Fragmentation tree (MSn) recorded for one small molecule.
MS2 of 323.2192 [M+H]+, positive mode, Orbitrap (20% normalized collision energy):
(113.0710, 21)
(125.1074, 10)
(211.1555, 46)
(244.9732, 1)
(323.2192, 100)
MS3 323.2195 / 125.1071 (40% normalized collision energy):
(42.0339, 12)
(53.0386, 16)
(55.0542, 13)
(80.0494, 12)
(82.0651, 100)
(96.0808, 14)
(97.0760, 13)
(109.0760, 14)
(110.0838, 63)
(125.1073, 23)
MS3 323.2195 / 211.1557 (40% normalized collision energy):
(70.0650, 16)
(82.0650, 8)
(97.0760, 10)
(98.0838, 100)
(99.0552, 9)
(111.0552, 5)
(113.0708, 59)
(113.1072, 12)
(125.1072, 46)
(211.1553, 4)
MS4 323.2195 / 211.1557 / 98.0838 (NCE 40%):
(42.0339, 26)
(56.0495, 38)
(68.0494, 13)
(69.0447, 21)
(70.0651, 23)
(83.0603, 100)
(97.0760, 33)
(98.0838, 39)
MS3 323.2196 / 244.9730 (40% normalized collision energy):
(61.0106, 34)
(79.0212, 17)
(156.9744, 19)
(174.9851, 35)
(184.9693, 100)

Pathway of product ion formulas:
C15H27N6O2+, minus C8H14N4O2 gives C7H13N2+
C15H27N6O2+, minus C5H8N2O gives C10H19N4O+, minus C5H9N2O gives C5H10N2+
1. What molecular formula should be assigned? C15H26N6O2
2. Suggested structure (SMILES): CC(C)c1nc(CN2CCN(CCN3CCNC3=O)CC2)no1
